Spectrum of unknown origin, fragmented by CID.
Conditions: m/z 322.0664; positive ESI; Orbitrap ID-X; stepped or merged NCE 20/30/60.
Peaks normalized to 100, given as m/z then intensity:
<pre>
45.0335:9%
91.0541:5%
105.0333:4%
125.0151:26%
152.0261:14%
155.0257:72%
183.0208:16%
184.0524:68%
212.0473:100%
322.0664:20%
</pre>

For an [M+H]+ ion, the uncharged species has mass 322.0664 - 1.0073 = 321.0591 Da.
formula_candidates=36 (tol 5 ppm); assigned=C16H16ClNO2S; error=+0.3 ppm; rdbe=9
The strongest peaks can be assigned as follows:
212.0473 C10H11ClNO2+, loss of C6H6S
184.0524 C9H11ClNO+, loss of C7H6OS
183.0208 C9H8ClO2+, loss of C7H9NS
155.0257 C8H8ClO+, loss of C8H9NOS
152.0261 C8H7ClN+, loss of C8H10O2S
125.0151 C7H6Cl+, loss of C9H11NO2S; chlorobenzyl
45.0335 C2H5O+, loss of C14H12ClNOS
Each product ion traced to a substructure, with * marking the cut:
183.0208 *C(C(=O)OC)c1ccccc1Cl
155.0257 *C(=O)C(*)c1ccccc1Cl
125.0151 *C(*)c1ccccc1Cl
Name: clopidogrel; Formula: C16H16ClNO2S; SMILES: COC(=O)C(c1ccccc1Cl)N1CCc2sccc2C1
Why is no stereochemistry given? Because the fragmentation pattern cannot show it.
